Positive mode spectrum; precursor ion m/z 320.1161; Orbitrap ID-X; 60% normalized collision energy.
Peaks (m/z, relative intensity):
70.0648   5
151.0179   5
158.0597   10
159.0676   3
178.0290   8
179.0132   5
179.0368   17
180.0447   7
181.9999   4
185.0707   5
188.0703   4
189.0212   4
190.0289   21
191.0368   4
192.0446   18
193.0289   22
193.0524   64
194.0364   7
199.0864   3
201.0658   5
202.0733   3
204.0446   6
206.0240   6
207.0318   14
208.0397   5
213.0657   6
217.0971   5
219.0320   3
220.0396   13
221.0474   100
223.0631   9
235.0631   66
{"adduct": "[M+H]+", "neutral_mass": "319.1088", "precursor_ion": "C16H19ClN3O2+", "fragments": "235.0631 C12H12ClN2O+; 221.0474 C11H10ClN2O+; 193.0524 C10H10ClN2+", "formula": "C16H18ClN3O2", "rdbe": "9", "groups": "amide; methoxy; aniline nitrogen; benzene ring; pyridine; aryl chloride", "smiles": "COc1ccc2ncc(Cl)c(N(C)CC(=O)NC3CC3)c2c1"}
